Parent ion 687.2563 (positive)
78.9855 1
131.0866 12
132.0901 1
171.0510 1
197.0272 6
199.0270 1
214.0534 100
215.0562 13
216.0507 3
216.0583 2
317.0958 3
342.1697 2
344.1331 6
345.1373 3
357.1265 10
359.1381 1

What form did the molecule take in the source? [2M+H]+
Suggest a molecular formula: C19H21NO3S
Determine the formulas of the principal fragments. 214.0534 C9H12NO3S+, 197.0272 C9H9O3S+, 131.0866 C10H11+
Which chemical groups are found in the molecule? amide, sulfone, benzene ring
Structure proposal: Cc1ccc(C(=O)NC2(C)Cc3ccccc3C2)cc1S(C)(=O)=O
Assigned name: 3-methanesulfonyl-4-methyl-N-(2-methyl-2,3-dihydro-1H-inden-2-yl)benzamide
Instrument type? Bruker timsTOF Pro 2
Energy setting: 60 eV
Collision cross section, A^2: 248.2
